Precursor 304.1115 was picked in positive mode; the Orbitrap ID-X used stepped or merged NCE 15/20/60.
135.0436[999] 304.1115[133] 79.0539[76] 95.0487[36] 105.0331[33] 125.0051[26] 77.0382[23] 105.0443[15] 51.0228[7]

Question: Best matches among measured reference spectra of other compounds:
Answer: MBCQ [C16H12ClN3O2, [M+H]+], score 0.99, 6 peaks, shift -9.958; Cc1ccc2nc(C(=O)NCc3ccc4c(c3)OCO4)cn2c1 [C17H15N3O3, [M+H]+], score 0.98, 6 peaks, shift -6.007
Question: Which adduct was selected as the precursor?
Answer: [M+H]+
Question: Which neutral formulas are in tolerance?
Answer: C15H17N3O2S (+0.2 ppm), C11H20ClF2NO4 (-2.2 ppm), C8H20ClFN5O2P (+5.0 ppm); 21 CHNOPSFCl formulas within 5 ppm
Question: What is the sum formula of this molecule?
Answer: C15H17N3O2S
Question: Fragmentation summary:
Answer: 135.0436 C8H7O2+; 95.0487 C6H7O+; 79.0539 C6H7+
Question: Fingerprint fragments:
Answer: 135.0436 = methylenedioxybenzyl or methoxybenzoyl, 77.0382 = phenyl
Question: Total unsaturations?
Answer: 9
Question: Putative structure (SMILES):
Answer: c1cnc(SCCCNCc2ccc3c(c2)OCO3)nc1
Question: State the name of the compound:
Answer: N-(1,3-benzodioxol-5-ylmethyl)-N-[3-(2-pyrimidinylsulfanyl)propyl]amine
